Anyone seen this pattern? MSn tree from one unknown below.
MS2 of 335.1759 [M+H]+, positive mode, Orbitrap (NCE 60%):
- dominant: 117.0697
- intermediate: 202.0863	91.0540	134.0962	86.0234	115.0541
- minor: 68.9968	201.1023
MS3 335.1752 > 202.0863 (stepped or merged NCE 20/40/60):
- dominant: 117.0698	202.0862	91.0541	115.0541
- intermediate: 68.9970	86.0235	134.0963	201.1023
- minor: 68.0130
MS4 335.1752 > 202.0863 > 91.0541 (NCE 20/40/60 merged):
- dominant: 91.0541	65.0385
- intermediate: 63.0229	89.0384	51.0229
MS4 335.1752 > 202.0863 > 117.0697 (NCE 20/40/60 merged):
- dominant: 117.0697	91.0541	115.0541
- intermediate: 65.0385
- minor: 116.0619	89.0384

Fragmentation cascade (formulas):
C21H23N2O2+ -(C9H11N)-> C12H12NO2+ -(C5H5NO2)-> C7H7+
C21H23N2O2+ -(C9H11N)-> C12H12NO2+ -(C3H3NO2)-> C9H9+
Best-fit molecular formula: C21H22N2O2
Suggested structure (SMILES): c1ccc(CC2COC(CC3=NC(Cc4ccccc4)CO3)=N2)cc1
